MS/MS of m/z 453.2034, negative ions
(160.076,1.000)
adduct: [M+HCOO]-
formula: C24H28N2O4
fragments: 160.076 C10H10NO-
smiles: COc1ccc(C2(CNC(=O)C3CN(C)C(=O)c4ccccc43)CCOCC2)cc1
instrument: Bruker timsTOF Pro 2
collision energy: 40 eV
ccs: 256.6
